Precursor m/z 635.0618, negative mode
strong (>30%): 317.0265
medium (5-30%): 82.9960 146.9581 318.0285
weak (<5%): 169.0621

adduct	[2M-H]-
formula	C11H14N2O5S2
fragments	146.9581 C4H3O2S2-; 82.9960 C4H3S-
smiles	O=C(CNS(=O)(=O)c1cccs1)NC1CC(C(=O)O)C1
name	(1s,3s)-3-[2-(thiophene-2-sulfonamido)acetamido]cyclobutane-1-carboxylic acid
instrument	Bruker timsTOF Pro 2
collision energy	20/40/60 eV combined
ccs	228.8
